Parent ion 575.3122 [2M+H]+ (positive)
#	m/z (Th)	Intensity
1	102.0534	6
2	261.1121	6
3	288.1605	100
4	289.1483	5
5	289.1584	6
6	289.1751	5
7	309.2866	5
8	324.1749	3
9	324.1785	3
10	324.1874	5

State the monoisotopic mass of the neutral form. 287.1521. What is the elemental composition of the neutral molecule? C17H21NO3. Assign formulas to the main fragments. 288.1605 C17H22NO3+, 102.0534 C4H8NO2+. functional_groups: carboxylic acid, amide, benzene ring. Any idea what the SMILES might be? CC1(C)CCC(C(=O)NC2(C(=O)O)CC2)c2ccccc21. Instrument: Bruker timsTOF Pro 2. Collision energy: 20 eV. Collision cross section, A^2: 238.8.
